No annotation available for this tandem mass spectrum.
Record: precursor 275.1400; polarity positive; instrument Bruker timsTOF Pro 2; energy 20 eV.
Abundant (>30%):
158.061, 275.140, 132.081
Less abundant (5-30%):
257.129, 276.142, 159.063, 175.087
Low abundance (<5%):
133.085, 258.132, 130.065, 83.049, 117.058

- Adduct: [M+H]+
- what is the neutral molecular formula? C15H18N2O3
- Assigned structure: Cn1ccc2c(C(=O)NC3CC(O)C(O)C3)cccc21
- Name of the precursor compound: N-[(1R,3R,4S)-3,4-dihydroxycyclopentyl]-1-methyl-1H-indole-4-carboxamide
